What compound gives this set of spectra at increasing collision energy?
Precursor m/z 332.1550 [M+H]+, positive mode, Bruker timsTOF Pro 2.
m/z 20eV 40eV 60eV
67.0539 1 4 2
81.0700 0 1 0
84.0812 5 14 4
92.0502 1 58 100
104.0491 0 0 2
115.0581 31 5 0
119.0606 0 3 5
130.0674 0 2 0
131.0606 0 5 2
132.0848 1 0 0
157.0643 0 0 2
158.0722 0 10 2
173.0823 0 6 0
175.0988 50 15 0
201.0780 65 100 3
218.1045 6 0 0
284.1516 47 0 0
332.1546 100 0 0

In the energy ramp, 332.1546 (C16H22N5OS+) starts as the base peak and 92.0502 (C6H6N+) ends as it.
1. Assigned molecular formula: C16H21N5OS
2. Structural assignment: CSC1(CNC(=O)Nc2cnn(Cc3ccccn3)c2)CCC1
3. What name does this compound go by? 3-{[1-(methylsulfanyl)cyclobutyl]methyl}-1-{1-[(pyridin-2-yl)methyl]-1H-pyrazol-4-yl}urea
